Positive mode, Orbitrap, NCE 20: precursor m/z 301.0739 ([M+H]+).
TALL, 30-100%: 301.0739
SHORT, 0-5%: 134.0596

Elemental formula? C16H13ClN2O2
SMILES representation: Cc1ccc2oc(C(=O)NCc3ccc(Cl)cc3)cc2n1
